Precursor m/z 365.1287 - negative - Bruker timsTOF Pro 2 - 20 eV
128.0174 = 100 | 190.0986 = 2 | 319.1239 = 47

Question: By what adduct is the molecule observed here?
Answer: [M+HCOO]-
Question: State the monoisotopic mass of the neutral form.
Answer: 320.1307
Question: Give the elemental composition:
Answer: C15H20N4O2S
Question: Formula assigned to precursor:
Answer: C16H21N4O4S-
Question: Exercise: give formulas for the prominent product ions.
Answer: 319.1239 C15H19N4O2S-; 128.0174 C5H6NOS-
Question: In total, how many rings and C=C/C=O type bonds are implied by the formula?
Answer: 8
Question: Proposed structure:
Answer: Cc1sc(=O)n(CCC(=O)NCCNc2ccccn2)c1C
